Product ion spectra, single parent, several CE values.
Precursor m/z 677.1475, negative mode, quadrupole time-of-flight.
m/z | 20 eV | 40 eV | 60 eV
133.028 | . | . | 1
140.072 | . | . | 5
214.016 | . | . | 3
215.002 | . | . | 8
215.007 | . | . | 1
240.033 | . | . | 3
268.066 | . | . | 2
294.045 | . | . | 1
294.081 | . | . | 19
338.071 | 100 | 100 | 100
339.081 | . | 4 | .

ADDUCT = [2M-H]-
FRAGMENTS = 338.071 C15H16NO6S-, 294.081 C14H16NO4S-
FORMULA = C15H17NO6S
SMILES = S(=O)(=O)(c1cccc2c1OCCO2)N1C2CCC1C(C(=O)O)C2
NAME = 7-(2,3-dihydro-1,4-benzodioxine-5-sulfonyl)-7-azabicyclo[2.2.1]heptane-2-carboxylic acid
